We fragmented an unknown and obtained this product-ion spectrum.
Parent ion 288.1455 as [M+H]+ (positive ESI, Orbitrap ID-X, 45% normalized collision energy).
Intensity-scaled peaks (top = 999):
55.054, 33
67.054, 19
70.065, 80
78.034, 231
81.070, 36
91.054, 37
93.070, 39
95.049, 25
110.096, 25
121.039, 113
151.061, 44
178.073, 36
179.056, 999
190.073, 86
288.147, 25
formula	C14H17N5O2
smiles	Cn1nnc2c(C(=O)N3CCC4(CCOC4)C3)ccnc21
